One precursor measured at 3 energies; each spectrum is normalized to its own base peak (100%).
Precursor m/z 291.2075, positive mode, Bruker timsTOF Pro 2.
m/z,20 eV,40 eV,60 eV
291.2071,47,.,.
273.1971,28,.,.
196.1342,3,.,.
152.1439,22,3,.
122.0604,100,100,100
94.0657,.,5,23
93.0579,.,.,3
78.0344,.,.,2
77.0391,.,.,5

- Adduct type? [M+H]+
- Product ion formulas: 273.1971 C17H25N2O+; 152.1439 C10H18N+; 122.0604 C7H8NO+; 94.0657 C6H8N+
- Which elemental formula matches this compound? C17H26N2O2
- Top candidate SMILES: O=C(c1ccc(C)n1C)N1CCCC1C1CCCCC1O
- Record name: 2-[1-(1,5-dimethyl-1H-pyrrole-2-carbonyl)pyrrolidin-2-yl]cyclohexan-1-ol
